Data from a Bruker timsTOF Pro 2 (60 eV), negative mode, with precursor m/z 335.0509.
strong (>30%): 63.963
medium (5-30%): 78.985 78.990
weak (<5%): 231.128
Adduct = [M-H]-
Neutral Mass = 336.0580
Formula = C15H13FN2O4S
Precursor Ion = C15H12FN2O4S-
Fragments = 78.985 CH3O2S-, 63.963 O2S-
Groups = sulfone, benzene ring, furan, aryl fluoride
Smiles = Cc1cc(-c2noc(-c3ccc(CS(C)(=O)=O)o3)n2)ccc1F
Name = 3-(4-fluoro-3-methylphenyl)-5-[5-(methanesulfonylmethyl)furan-2-yl]-1,2,4-oxadiazole
